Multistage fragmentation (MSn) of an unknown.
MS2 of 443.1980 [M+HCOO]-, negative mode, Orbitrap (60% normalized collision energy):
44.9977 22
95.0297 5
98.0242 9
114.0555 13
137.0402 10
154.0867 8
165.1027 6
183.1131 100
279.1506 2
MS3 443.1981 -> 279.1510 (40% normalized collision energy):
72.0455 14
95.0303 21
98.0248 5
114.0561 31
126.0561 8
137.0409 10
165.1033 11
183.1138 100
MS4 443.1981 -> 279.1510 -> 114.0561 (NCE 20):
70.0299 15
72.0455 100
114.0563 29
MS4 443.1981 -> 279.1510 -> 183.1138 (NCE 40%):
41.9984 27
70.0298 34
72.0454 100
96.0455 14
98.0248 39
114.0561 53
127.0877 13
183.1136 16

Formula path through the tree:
C24H28FN2O5- -(C9H8O3)-> C15H20FN2O2- -(C10H12FN)-> C5H8NO2-
C24H28FN2O5- -(C9H8O3)-> C15H20FN2O2- -(C6H5F)-> C9H15N2O2-
Formula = C23H27FN2O3
Smiles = CC(O)(CNC(=O)C1CCCN(C(=O)Cc2ccccc2)C1)c1ccc(F)cc1
